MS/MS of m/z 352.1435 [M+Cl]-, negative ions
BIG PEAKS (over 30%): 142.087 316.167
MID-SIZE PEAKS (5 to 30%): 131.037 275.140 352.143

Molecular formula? C17H23N3O3. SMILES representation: Cc1noc(-c2ccccc2)c1NC(=O)NC(C)(C)C(C)(C)O. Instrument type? Orbitrap ID-X. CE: 20% (normalized).
